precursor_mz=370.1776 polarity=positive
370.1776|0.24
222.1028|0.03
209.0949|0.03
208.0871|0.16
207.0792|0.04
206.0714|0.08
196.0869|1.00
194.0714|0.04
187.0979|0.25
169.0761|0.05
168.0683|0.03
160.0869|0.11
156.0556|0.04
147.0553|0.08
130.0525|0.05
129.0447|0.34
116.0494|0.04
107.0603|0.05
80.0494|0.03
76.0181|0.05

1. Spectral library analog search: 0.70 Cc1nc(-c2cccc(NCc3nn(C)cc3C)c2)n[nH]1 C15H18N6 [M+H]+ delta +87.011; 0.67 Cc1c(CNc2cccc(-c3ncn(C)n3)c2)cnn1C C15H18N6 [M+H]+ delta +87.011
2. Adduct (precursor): [M+H]+
3. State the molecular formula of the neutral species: C21H19N7
4. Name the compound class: Diazanaphthalenes / Naphthyridines
5. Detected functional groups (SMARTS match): pyridine, imidazole
6. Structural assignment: Cc1ncc(C)n2nc(C3CC3c3nc4c5cccnc5ccn4c3C)nc12
7. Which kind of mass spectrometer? Orbitrap ID-X, MSn scans merged into one pseudo-MS2
8. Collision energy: merged NCE 20/40/60
